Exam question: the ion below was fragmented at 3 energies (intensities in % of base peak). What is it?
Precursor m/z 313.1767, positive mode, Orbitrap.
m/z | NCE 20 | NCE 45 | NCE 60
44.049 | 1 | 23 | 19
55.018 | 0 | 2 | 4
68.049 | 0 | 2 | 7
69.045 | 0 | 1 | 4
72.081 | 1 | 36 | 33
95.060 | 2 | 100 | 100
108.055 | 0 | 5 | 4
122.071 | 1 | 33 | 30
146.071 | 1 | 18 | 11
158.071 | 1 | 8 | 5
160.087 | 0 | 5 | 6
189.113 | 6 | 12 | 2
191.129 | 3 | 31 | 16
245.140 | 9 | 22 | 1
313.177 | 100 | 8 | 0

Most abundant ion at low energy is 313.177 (C16H21N6O+); at high energy it is 95.060 (C5H7N2+).
Q: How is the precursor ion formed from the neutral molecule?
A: [M+H]+
Q: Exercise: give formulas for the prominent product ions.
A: 245.140 C13H17N4O+; 191.129 C10H15N4+; 189.113 C10H13N4+; 146.071 C8H8N3+; 122.071 C6H8N3+; 95.060 C5H7N2+; 72.081 C4H10N+; 44.049 C2H6N+
Q: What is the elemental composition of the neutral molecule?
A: C16H20N6O
Q: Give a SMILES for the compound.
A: CC(C(=O)N1CC2CN(c3ncccn3)CC2C1)n1cccn1
